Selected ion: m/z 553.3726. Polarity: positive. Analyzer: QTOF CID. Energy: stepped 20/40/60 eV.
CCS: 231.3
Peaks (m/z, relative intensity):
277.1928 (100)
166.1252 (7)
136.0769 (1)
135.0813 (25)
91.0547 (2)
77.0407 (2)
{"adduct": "[2M+H]+", "neutral_mass": "276.1838", "formula": "C16H24N2O2", "fragments": "277.1928 C16H25N2O2+, 135.0813 C9H11O+", "smiles": "CCOc1ccccc1CN(C)C(=O)C1CCCC1N"}
